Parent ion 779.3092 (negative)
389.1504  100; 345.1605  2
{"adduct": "[2M-H]-", "formula": "C23H22N2O4", "fragments": "389.1504 C23H21N2O4-", "smiles": "Cc1ccc(-c2cnc(-c3ccccc3C(=O)N3CCC(C(=O)O)CC3)o2)cc1", "instrument": "Bruker timsTOF Pro 2", "collision_energy": "40 eV", "ccs": "261.0"}
